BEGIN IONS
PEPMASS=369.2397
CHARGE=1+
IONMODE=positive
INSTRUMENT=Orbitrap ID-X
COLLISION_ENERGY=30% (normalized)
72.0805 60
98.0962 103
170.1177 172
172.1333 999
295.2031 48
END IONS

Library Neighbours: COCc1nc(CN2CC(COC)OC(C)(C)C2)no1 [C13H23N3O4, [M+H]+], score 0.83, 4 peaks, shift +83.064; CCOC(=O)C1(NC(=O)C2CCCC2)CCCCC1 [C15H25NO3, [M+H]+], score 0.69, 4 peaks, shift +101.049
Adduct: [M+H]+
Formula: C19H32N2O5
Fragments: 295.2031 C16H27N2O3+; 172.1333 C9H18NO2+; 170.1177 C9H16NO2+; 98.0962 C6H12N+; 72.0805 C4H10N+
Class: Amino acids, peptides, and analogues
Name: Perindopril
Smiles: CCCC(NC(C)C(=O)N1C(C(=O)O)CC2CCCCC21)C(=O)OCC
